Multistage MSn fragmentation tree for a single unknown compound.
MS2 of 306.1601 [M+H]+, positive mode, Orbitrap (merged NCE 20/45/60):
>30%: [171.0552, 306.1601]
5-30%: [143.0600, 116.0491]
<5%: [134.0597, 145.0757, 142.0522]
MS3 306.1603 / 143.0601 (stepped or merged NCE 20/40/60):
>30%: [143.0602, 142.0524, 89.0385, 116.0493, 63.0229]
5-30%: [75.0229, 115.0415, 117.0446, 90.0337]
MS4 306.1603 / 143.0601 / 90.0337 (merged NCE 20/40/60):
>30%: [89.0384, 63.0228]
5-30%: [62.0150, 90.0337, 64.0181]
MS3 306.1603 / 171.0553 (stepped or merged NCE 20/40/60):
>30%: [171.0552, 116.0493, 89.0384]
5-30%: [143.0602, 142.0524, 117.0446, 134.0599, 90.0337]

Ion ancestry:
C19H20N3O+, minus C10H13NO gives C9H7N2+, minus C3H3N gives C6H4N+
C19H20N3O+, minus C9H13N gives C10H7N2O+
formula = C19H19N3O
smiles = CCc1cccc(C)c1NC(=O)c1ccc(-n2cccn2)cc1
name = N-(2-ethyl-6-methylphenyl)-4-pyrazol-1-ylbenzamide
